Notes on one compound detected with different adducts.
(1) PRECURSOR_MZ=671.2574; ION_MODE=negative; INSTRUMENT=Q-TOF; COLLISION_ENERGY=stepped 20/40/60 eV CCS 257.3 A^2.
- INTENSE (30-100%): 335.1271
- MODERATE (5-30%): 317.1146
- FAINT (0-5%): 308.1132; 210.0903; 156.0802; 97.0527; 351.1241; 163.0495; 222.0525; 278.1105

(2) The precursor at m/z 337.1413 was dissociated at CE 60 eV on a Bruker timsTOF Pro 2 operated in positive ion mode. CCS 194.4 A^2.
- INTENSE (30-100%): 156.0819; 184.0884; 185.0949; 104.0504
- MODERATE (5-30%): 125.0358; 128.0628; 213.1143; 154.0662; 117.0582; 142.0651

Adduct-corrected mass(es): 336.1323 from 671.2574 as [2M-H]-; 336.1340 from 337.1413 as [M+H]+.
Question: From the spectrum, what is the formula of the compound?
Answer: C17H16N6O2
Question: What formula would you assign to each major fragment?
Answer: from the [2M-H]- precursor, 335.1271 C17H15N6O2-, 317.1146 C17H13N6O-
Question: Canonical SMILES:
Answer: Cn1cc(C(=O)N2CCc3nnc(-c4ccncc4)cc3C2)[nH]c1=O
